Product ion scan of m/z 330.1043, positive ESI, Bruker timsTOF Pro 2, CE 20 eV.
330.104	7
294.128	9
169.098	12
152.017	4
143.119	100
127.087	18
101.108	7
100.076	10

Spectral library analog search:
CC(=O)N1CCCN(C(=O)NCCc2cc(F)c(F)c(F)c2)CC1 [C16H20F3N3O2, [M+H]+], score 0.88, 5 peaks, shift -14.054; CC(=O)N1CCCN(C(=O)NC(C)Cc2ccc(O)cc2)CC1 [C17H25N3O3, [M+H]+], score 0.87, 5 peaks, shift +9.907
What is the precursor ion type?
[M+H]+
Formula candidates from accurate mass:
C14H17ClF5N (+0.2 ppm), C10H21FN3O4PS (-1.3 ppm), C14H20ClN3O2S (+1.7 ppm), C15H21ClNO3P (+6.9 ppm); 62 CHNOPSFCl formulas within 10 ppm
Deduce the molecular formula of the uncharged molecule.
C14H20ClN3O2S
What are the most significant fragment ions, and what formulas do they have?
294.128 C14H20N3O2S+, 169.098 C8H13N2O2+, 143.119 C7H15N2O+, 127.087 C6H11N2O+, 100.076 C5H10NO+
Which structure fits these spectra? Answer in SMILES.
CC(=O)N1CCCN(C(=O)NCCc2ccc(Cl)s2)CC1
